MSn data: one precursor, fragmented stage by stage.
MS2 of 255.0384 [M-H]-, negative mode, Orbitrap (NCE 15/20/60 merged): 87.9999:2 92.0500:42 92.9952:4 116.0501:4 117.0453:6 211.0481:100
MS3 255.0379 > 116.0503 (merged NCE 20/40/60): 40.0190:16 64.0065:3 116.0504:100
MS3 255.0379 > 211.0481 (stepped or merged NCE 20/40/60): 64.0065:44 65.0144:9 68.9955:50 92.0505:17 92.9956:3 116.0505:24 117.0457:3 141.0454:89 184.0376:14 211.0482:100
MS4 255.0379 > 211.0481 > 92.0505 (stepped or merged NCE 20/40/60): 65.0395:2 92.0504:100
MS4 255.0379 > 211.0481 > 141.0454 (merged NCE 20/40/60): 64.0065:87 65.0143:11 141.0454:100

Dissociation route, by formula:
C11H6F3N2O2- -(CO2)-> C10H6F3N2- -(CHF3)-> C9H5N2-
FORMULA	C11H7F3N2O2
SMILES	O=C(O)c1cnn(-c2ccccc2)c1C(F)(F)F
